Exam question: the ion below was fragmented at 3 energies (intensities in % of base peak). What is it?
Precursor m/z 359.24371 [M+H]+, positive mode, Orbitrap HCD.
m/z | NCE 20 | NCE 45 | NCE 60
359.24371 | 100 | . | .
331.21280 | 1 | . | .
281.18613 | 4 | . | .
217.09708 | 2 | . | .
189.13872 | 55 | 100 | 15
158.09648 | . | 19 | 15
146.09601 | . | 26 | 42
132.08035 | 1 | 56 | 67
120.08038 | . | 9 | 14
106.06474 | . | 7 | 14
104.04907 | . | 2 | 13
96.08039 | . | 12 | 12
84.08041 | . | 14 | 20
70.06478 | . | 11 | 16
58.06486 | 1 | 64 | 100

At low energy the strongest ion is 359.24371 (C20H31N4O2+), but at high energy 58.06486 (C3H8N+) outgrows it.
fragments: 189.13872 C12H17N2+, 158.09648 C11H12N+, 146.09601 C10H12N+, 132.08035 C9H10N+, 120.08038 C8H10N+, 106.06474 C7H8N+, 104.04907 C7H6N+, 96.08039 C6H10N+
formula: C20H30N4O2
smiles: CC(=O)NC1CCCN(C(=O)CN2CCCN(c3ccccc3)CC2)C1
